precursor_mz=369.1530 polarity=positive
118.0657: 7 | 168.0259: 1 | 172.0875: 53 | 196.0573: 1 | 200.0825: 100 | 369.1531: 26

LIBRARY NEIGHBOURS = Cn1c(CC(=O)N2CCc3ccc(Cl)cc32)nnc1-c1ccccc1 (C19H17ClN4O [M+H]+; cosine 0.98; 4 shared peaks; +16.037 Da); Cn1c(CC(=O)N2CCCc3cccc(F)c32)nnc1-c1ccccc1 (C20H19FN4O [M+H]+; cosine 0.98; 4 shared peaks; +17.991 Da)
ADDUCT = [M+H]+
CANDIDATE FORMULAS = C14H26ClFN4O2S (+2.2 ppm), C20H18F2N4O (+2.3 ppm), C11H24ClF3N4O4 (+5.2 ppm), C13H24N2O10 (+7.1 ppm), C15H29O6PS (+9.4 ppm); 91 CHNOPSFCl formulas within 10 ppm
FORMULA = C20H18F2N4O
FRAGMENTS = 200.0825 C11H10N3O+
SMILES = C1CCc2cc(F)c(F)cc2N1C(=O)Cc1nnc(-c2ccccc2)n1C
INSTRUMENT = Bruker timsTOF Pro 2
COLLISION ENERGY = 40 eV
CCS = 190.3
